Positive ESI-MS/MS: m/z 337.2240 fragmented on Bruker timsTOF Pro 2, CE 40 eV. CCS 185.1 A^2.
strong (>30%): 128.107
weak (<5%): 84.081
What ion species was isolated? [M+H]+. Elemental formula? C17H28N4O3. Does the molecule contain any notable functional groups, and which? amide; alcohol; tertiary amine; morpholine; pyrrolidine; pyrazole. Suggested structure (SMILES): Cn1cc(C2CN(C(=O)C(C)(C)N3CCOCC3)CC2CO)cn1.
